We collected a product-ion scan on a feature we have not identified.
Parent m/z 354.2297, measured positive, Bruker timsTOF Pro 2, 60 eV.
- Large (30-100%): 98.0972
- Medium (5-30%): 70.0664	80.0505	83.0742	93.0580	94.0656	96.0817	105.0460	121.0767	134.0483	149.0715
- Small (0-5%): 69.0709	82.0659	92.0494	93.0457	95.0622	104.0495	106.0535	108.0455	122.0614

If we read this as [M+H]+, the neutral should be 354.2297 - 1.0073 = 353.2224 Da.
Even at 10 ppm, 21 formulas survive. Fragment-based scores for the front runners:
C17H28FN5O2 -0.8 ppm, 100%
C18H32N3O2P -2.2 ppm, 100%
C20H27N5O +2.4 ppm, 100%
Candidate C20H27N5O preferred (+2.4 ppm, RDBE 10); candidates such as C17H28FN5O2 achieve the same coverage only with more heteroatom kinds.
Fragment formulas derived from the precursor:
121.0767 C7H9N2+, loss of C13H19N3O
98.0972 C6H12N+, loss of C14H16N4O
94.0656 C6H8N+, loss of C14H20N4O
80.0505 C5H6N+, loss of C15H22N4O
70.0664 C4H8N+, loss of C16H20N4O
Suggested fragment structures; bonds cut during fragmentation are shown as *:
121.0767 *C1CC1c1cnn(C)c1
98.0972 *C1CCN(C)CC1
80.0505 *C1CCN(*)CC1
Compound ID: (1R,2R)-2-(1-methyl-1H-pyrazol-4-yl)-N-{2-[(1-methylpiperidin-4-yl)amino]phenyl}cyclopropane-1-carboxamide; molecular formula C20H27N5O; SMILES CN1CCC(Nc2ccccc2NC(=O)C2CC2c2cnn(C)c2)CC1
